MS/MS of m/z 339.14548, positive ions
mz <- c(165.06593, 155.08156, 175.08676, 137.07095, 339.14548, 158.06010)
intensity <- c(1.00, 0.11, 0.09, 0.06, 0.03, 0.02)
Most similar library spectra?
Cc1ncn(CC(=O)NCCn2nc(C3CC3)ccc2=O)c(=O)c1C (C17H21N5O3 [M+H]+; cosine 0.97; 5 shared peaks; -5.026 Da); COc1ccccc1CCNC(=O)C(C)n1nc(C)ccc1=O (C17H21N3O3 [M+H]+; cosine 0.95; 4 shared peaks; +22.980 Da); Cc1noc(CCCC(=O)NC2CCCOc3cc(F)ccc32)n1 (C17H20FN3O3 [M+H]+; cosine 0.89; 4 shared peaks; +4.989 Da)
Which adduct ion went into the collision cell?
[M+H]+
Candidate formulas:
C18H18N4O3 (+0.9 ppm), C14H23FO8 (+1.5 ppm), C13H21F3N4OS (-1.8 ppm); 27 CHNOPSFCl formulas within 5 ppm
Best-fit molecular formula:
C18H18N4O3
Neutral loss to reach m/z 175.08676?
C8H8N2O2
Translate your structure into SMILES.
c1ccoc1-c1cncc(CNC(=O)Cn2cnc(C)c(C)c2=O)c1
Which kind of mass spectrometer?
Orbitrap ID-X
Which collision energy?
NCE 30%
